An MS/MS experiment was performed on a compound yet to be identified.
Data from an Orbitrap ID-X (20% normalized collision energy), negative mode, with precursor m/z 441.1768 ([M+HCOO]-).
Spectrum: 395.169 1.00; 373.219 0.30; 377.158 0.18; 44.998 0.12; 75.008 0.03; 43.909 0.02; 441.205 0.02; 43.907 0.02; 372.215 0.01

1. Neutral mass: 396.1784
2. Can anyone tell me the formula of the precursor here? C21H29O10-
3. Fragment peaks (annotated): 44.998 CHO2-
4. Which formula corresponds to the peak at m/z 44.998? CHO2-
5. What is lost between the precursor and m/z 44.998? C20H28O8
6. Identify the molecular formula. C20H28O8
7. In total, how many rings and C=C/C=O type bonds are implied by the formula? 7
8. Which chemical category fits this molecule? Terpene lactones
9. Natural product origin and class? Terpenoids; Triterpenoids
10. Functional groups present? lactone, ketone, alcohol
11. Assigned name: 14,15beta-dihydroxyklaineanone
12. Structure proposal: CC1=CC(=O)C(O)C2(C)C1CC1OC(=O)C(O)C3(O)C(C)C(O)C(O)C2C13C
13. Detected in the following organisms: Eurycoma longifolia
